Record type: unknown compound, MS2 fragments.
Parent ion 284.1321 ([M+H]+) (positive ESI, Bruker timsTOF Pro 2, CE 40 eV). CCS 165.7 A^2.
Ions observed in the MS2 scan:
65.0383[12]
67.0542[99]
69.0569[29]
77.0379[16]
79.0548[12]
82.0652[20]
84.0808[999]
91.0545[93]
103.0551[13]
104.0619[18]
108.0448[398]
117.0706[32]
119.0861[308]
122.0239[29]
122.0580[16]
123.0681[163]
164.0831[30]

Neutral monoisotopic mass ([M+H]+): 284.1321 - 1.0073 = 283.1248 Da
Of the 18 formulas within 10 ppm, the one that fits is C14H21NO3S (+2.2 ppm, RDBE 5).
Assigned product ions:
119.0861 C9H11+, loss of C5H11NO3S
117.0706 C9H9+, loss of C5H13NO3S
84.0808 C5H10N+, loss of C9H12O3S
67.0542 C5H7+, loss of C9H15NO3S
Putative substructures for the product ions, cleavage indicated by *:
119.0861 *c1c(C)cc(C)cc1C
117.0706 *c1c(C)cc(C)cc1C
The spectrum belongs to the C14H21NO3S compound Cc1cc(C)c(S(=O)(=O)NCC2CCCO2)c(C)c1.
